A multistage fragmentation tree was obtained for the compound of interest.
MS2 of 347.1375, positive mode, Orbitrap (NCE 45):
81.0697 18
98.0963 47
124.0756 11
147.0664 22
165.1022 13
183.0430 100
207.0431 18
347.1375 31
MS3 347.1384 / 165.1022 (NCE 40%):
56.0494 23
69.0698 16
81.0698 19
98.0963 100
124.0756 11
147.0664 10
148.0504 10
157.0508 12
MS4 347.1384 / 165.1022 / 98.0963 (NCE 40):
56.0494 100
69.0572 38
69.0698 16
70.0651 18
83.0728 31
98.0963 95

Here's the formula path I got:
C16H20ClN6O+, minus C7H7ClN4 gives C9H13N2O+, minus C3HNO gives C6H12N+
{"adduct": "[M+H]+", "formula": "C16H19ClN6O", "smiles": "CC1CCN(C(=O)CC#N)CC1N(C)c1nc(Cl)nc2[nH]ccc12"}
